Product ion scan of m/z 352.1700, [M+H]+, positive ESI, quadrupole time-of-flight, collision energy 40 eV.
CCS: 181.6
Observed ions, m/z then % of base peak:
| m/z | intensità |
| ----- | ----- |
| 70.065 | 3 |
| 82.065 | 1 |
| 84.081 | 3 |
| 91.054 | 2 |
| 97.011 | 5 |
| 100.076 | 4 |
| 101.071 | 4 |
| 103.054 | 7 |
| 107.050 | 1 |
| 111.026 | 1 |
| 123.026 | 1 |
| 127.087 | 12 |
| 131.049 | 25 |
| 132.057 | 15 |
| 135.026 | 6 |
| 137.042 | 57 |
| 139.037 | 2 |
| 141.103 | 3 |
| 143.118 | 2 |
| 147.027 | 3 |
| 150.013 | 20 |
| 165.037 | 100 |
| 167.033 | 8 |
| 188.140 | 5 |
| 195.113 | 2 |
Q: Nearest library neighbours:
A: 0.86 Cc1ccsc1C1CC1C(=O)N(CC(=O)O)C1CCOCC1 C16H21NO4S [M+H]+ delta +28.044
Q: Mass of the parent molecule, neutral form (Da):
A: 351.1617
Q: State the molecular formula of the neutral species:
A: C17H25N3O3S
Q: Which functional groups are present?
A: amide, tertiary amine, morpholine, thiophene
Q: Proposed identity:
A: 2-[methyl({4-[2-(3-methylthiophen-2-yl)cyclopropanecarbonyl]morpholin-2-yl}methyl)amino]acetamide
Q: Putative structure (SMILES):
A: Cc1ccsc1C1CC1C(=O)N1CCOC(CN(C)CC(N)=O)C1
